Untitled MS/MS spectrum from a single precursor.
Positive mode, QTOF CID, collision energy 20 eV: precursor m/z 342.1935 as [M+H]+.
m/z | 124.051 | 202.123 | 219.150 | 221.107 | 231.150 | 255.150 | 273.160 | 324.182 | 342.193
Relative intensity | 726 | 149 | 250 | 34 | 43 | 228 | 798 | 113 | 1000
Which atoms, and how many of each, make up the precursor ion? C18H24N5O2+. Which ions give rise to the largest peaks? 324.182 C18H22N5O+; 273.160 C16H21N2O2+; 255.150 C16H19N2O+; 231.150 C14H19N2O+; 221.107 C15H13N2+; 219.150 C13H19N2O+; 202.123 C13H16NO+; 124.051 C5H6N3O+. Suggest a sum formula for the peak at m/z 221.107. C15H13N2+. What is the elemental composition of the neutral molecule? C18H23N5O2. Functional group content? amide, lactam, benzene ring. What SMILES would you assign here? Cc1cc(C)c(N2CCC(NC(=O)CCn3cncn3)C2=O)c(C)c1.
